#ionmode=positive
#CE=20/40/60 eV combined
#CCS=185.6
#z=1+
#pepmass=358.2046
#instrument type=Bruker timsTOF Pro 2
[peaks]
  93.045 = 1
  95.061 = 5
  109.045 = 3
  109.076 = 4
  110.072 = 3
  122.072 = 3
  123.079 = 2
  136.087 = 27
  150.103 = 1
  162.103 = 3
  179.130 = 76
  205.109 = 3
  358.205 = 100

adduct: [M+H]+
neutral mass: 357.1965
formula: C19H24FN5O
precursor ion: C19H25FN5O+
diagnostic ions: 109.045 = fluorobenzyl
rdbe: 10
groups: urea, benzene ring, piperazine, pyrimidine, aryl fluoride
smiles: Cc1nccc(N2CCN(C(=O)NC(C)Cc3ccccc3F)CC2)n1
